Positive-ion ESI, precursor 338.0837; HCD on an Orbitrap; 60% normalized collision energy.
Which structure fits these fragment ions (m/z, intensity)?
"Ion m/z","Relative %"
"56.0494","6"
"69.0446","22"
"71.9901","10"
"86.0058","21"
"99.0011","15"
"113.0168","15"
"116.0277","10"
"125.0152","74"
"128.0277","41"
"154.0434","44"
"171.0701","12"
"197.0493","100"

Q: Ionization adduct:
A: [M+H]+
Q: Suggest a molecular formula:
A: C14H16ClN5OS
Q: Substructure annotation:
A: aniline nitrogen, urea, benzene ring, aryl chloride
Q: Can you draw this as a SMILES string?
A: Cc1nnc(N2CC(NC(=O)NCc3ccc(Cl)cc3)C2)s1
